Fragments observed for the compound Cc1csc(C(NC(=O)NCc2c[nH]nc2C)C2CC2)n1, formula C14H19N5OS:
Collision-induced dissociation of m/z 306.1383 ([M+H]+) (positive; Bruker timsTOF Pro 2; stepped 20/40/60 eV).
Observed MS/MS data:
95.0611;12 / 112.0221;7 / 113.0306;3
118.0648;3 / 119.0722;3 / 137.0302;31
150.0376;24 / 152.0536;100 / 169.0801;7
195.0595;5 / 212.0854;10
